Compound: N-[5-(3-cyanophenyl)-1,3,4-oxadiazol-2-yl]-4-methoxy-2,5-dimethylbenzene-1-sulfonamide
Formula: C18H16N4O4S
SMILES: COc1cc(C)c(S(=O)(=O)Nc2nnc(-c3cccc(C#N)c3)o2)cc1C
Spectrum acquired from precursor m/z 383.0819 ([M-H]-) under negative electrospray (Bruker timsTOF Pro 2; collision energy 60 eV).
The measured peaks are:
114.0355 : 46
119.0498 : 8 = C8H7O-
120.0586 : 12
135.0824 : 12 = C9H11O-
160.0646 : 59
183.0120 : 35 = C8H7O3S-
224.0261 : 100
239.0488 : 10
Ion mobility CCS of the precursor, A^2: 190.9
